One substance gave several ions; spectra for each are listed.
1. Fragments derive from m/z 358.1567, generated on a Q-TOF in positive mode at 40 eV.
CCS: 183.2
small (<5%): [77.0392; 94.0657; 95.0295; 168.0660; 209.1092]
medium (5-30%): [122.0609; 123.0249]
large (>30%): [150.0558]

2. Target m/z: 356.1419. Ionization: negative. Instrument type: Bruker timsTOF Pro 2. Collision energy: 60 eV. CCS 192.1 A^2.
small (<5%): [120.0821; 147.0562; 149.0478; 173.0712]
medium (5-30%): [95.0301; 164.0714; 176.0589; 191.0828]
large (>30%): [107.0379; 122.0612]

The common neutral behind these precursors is 357.1494 from 358.1567 as [M+H]+; 357.1492 from 356.1419 as [M-H]-.
formula: C19H20FN3O3
fragments: from the [M-H]- precursor, 191.0828 C10H11N2O2-, 176.0589 C9H8N2O2-, 122.0612 C7H8NO-, 107.0379 C6H5NO-, 95.0301 C6H4F-
smiles: CCc1c[nH]c(=O)c(C(=O)N2CCN(C(=O)c3ccc(F)cc3)CC2)c1
